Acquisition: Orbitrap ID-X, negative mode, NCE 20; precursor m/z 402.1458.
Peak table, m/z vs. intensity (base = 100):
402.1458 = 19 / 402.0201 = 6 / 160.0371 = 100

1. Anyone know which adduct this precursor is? [M-H]-
2. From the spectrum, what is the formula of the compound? C18H24F3N3O2S
3. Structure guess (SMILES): c1ccc(C(F)(F)F)cc1NC(=O)NCC1(N2CCSCC2)CCOCC1
